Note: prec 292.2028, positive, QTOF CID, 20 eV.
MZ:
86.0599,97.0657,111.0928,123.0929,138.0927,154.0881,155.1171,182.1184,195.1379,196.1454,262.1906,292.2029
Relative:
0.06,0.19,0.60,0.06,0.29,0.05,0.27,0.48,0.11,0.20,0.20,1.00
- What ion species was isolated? [M+H]+
- Computed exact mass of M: 291.1947
- Major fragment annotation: 182.1184 C10H16NO2+, 138.0927 C8H12NO+, 111.0928 C6H11N2+
- Which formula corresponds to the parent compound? C16H25N3O2
- Determine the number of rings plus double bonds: 6
- SMILES: Cc1nn(C)c(C)c1C1OCCC1NCC1=CCCOC1
